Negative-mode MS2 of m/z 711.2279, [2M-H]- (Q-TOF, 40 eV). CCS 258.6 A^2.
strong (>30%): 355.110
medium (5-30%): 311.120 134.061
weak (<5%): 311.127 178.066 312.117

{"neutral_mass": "356.1172", "formula": "C19H17FN2O4", "precursor_ion": "C38H33F2N4O8-", "smiles": "c1cc(C(=O)O)ccc1C(=O)N(C)C1CCN(c2ccccc2F)C1=O"}
